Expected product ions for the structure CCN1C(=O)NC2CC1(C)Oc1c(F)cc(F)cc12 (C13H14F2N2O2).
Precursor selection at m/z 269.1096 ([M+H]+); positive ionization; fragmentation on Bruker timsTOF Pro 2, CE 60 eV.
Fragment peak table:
133.0454 100
127.0358 73 C7H5F2+
181.0465 63 C10H7F2O+
151.0357 25 C9H5F2+
180.0383 9 C10H6F2O+
CCS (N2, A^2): 154.7
